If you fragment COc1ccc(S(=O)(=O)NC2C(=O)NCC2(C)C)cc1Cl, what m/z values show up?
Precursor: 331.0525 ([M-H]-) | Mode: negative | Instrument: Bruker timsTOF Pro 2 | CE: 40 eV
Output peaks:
111.0006 76 C6H4Cl-
125.9877 20
141.0111 18 C7H6ClO-
141.9824 18
168.0343 23
189.9497 24 C6H3ClO3S-
204.9739 100 C7H6ClO3S-
331.0515 4 C13H16ClN2O4S-
